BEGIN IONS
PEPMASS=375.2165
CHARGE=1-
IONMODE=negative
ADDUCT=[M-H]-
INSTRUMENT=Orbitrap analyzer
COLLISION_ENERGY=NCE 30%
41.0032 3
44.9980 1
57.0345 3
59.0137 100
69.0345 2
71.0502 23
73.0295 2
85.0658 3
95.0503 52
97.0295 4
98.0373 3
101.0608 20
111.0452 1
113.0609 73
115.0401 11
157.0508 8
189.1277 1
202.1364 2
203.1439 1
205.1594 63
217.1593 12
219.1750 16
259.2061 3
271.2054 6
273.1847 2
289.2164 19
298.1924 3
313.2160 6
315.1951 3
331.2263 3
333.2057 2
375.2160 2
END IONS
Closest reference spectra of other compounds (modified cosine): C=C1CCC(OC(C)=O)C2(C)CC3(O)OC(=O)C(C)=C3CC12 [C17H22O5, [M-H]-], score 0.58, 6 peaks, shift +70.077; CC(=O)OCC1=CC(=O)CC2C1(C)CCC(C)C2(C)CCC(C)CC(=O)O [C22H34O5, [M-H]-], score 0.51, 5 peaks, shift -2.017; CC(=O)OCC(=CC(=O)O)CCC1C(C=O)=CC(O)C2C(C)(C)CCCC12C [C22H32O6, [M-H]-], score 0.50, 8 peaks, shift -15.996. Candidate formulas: C23H33FOS (+0.4 ppm), C22H32O5 (-3.2 ppm), C16H30F2N6S (+4.5 ppm); 17 CHNOPSFCl formulas within 5 ppm. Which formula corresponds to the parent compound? C22H32O5. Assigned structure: C1CC(C)(C)C2C(=O)C=C(C)C(CCC(=CC(=O)O)COC(C)=O)C2(C)C1. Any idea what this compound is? 16-Acetoxy-6-oxo-7,13-labdadien-15-oic acid. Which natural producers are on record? Acritopappus confertus.
